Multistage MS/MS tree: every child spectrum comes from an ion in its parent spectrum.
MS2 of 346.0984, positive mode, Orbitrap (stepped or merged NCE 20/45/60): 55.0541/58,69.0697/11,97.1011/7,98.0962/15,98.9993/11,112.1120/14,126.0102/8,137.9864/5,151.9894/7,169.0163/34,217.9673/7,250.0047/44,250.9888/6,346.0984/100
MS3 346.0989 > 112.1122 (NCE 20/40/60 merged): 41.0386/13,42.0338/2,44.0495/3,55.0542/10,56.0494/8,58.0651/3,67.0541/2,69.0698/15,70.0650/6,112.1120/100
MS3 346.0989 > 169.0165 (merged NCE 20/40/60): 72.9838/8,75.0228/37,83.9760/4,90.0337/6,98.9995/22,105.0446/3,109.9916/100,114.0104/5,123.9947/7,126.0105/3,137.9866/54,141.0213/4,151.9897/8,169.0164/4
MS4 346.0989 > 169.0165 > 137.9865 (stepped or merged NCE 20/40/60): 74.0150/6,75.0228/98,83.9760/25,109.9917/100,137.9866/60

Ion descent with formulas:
C14H21ClN3O3S+ -(C7H7ClN2O3S)-> C7H14N+
C14H21ClN3O3S+ -(C7H15NO2S)-> C7H6ClN2O+ -(H3N2)-> C7H3ClO+
Anyone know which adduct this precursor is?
[M+H]+
Neutral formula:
C14H20ClN3O3S
What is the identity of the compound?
clopamide
Enter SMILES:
CC1CCCC(C)N1NC(=O)c1ccc(Cl)c(S(N)(=O)=O)c1
